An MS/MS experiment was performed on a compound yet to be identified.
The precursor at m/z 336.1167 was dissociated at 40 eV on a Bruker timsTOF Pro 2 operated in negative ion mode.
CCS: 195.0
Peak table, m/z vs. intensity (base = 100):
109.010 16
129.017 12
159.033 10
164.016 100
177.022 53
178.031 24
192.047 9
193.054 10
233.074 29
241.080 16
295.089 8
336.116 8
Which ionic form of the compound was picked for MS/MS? [M-H]-. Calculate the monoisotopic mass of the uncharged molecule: 337.1238. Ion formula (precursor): C16H16F2N3O3-. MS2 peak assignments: 295.089 C14H13F2N2O3-, 241.080 C11H11F2N2O2-, 233.074 C12H10FN2O2-, 193.054 C10H8FNO2-, 178.031 C9H5FNO2-, 164.016 C8H3FNO2-, 159.033 C9H5NO2-, 129.017 C6H3F2O-. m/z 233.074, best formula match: C12H10FN2O2-. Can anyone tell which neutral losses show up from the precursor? C2H3N (acetonitrile) to 295.089. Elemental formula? C16H17F2N3O3. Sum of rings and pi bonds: 9. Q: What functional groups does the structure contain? amide, phenol, tertiary amine, benzene ring, piperazine, aryl fluoride. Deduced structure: Cc1cc(CN2CCN(C(=O)c3c(F)ccc(O)c3F)CC2)on1.
